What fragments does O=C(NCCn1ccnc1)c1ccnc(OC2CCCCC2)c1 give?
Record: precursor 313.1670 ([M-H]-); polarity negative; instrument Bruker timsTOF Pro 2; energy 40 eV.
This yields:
(67.031, 1000)|(93.023, 169)|(176.108, 215)
Ion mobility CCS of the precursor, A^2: 189.7
